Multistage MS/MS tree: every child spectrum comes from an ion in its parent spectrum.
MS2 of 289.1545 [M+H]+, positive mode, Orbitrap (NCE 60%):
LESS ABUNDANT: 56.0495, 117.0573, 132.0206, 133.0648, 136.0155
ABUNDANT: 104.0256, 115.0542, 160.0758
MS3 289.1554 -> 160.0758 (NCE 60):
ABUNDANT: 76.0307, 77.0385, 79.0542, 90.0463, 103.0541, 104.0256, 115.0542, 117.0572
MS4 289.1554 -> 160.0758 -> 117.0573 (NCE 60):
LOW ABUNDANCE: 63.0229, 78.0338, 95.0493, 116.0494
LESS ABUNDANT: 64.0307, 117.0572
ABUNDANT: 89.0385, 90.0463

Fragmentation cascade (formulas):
C16H21N2O3+ -(C6H11NO2)-> C10H10NO+ -(C2H3O)-> C8H7N+
Which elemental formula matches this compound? C16H20N2O3. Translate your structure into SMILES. O=C(NC1CC1)c1ccc(C(=O)N2CCC(OC)C2)cc1.
